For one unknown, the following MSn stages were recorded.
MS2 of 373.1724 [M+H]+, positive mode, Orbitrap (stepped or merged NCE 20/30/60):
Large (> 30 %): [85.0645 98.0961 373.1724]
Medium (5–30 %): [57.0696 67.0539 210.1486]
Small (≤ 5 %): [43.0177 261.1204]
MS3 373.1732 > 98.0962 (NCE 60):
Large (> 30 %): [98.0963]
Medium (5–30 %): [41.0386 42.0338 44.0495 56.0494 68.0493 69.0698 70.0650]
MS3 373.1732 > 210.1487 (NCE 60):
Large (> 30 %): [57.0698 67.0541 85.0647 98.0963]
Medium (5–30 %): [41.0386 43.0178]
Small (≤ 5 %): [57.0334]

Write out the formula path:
C18H24F3N2O3+ -(C12H12F3NO3)-> C6H12N+
C18H24F3N2O3+ -(C6H4F3NO)-> C12H20NO2+
FORMULA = C18H23F3N2O3
SMILES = O=C(C1CCCCO1)N1CCC(COc2cccc(C(F)(F)F)n2)CC1
